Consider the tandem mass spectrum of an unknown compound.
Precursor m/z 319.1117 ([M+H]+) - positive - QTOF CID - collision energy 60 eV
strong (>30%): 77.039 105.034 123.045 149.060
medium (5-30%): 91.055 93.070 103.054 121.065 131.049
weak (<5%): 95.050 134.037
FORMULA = C16H18N2O3S
SMILES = c1(CN2CCOC(c3nccs3)C2)ccc2c(c1)OCCO2
